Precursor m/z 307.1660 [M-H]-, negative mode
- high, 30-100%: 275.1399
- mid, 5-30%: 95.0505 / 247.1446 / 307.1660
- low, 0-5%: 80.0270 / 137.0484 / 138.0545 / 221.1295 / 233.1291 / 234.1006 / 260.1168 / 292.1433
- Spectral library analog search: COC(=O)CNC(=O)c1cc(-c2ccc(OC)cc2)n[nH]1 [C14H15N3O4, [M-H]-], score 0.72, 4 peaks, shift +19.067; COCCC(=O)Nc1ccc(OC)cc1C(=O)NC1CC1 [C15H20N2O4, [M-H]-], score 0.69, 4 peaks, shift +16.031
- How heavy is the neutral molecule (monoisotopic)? 308.1736
- Possible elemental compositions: C16H24N2O4 (-1.1 ppm), C15H27F2O2P (+5.2 ppm), C19H23F3 (-6.2 ppm); 23 CHNOPSFCl formulas within 10 ppm
- Top-ranked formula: C16H24N2O4
- Mass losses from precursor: CH4O (methanol) to 275.1399
- Predicted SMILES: C1CC(NC(=O)c2ccoc2CC)CCN1C(=O)CCOC
- What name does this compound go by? 2-ethyl-N-[1-(3-methoxypropanoyl)piperidin-4-yl]furan-3-carboxamide
- MS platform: Bruker timsTOF Pro 2
- Which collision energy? 20/40/60 eV combined
- CCS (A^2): 182.3
